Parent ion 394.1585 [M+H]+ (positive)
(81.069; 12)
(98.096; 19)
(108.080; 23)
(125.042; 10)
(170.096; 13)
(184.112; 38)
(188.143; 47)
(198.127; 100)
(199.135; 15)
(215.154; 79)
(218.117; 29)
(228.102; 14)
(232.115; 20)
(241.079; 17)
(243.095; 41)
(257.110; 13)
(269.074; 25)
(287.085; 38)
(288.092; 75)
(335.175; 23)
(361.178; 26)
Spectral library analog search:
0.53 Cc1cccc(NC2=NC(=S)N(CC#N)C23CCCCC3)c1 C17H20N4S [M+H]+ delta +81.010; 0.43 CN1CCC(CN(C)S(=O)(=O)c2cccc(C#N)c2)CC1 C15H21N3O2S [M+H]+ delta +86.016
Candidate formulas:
C22H23N3O2S (+0.3 ppm), C11H20FN9O6 (-2.1 ppm), C24H24ClNO2 (+4.2 ppm), C21H28ClNO2S (-4.3 ppm), C15H27ClF3NO5 (-4.5 ppm); 60 CHNOPSFCl formulas within 5 ppm
From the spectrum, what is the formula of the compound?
C22H23N3O2S
Fragment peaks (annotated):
288.092 C15H16N2O2S+; 243.095 C14H15N2S+; 215.154 C14H19N2+
Which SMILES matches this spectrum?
Cc1cccc(NC2=NC(=S)N(c3cccc(C(=O)O)c3)C23CCCCC3)c1
Instrument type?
Orbitrap ID-X
CE:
NCE 45%
